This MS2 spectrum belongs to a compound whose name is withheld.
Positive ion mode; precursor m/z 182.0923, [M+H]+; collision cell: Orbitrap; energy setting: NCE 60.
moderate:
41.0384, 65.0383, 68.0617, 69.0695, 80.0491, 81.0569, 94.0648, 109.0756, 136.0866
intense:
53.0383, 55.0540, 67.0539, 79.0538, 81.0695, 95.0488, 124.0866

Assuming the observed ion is [M+H]+, M is 182.0923 - 1.0073 = 181.0850 Da.
Within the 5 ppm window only C8H11N3O2 is returned (error -0.6 ppm, RDBE 5).
Sub-formulas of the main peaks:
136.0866 C7H10N3+, loss of formic acid (or H2O + CO) (CH2O2)
124.0866 C6H10N3+, loss of C2H2O2
55.0540 C4H7+, loss of C4H5N3O2
53.0383 C4H5+, loss of C4H7N3O2
41.0384 C3H5+, loss of C5H7N3O2
Structural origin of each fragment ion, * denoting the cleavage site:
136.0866 *Cn1nnc2c1CCCC2
124.0866 *n1nnc2c1CCCC2
55.0540 *CCCC*
53.0383 *CCCC*
Solution: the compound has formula C8H11N3O2 and SMILES O=C(O)Cn1nnc2c1CCCC2.
